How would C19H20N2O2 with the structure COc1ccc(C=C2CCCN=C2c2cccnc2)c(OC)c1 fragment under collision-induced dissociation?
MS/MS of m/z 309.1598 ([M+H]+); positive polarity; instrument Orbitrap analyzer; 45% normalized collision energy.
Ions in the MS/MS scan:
msms = {143.0606: (2, "C9H7N2+"), 156.0681: 2, 170.0840: (4, "C11H10N2+"), 171.0919: (100, "C11H11N2+"), 216.1024: (5, "C13H14NO2+"), 249.1031: (5, "C16H13N2O+"), 250.1114: (3, "C16H14N2O+"), 251.1192: (3, "C16H15N2O+"), 254.1181: 2, 263.1189: (5, "C17H15N2O+"), 265.0996: (4, "C16H13N2O2+"), 266.1066: (9, "C16H14N2O2+"), 277.1349: (6, "C18H17N2O+"), 279.1143: (4, "C17H15N2O2+"), 281.1297: (10, "C17H17N2O2+"), 293.1300: (12, "C18H17N2O2+"), 294.1376: (10, "C18H18N2O2+"), 309.1612: (12, "C19H21N2O2+")}
